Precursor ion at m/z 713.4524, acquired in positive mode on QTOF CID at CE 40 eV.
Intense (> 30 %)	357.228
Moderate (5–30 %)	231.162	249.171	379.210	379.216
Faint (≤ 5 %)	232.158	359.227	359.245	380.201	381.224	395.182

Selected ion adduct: [2M+H]+
What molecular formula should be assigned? C20H28N4O2
Best-matching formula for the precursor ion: C40H57N8O4+
Notes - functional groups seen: amide, pyrrolidine, pyrazole
Translate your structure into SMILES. Cn1ccc(C(=O)NC2CCCC3CN(C(=O)C4CC45CCC5)CC32)n1
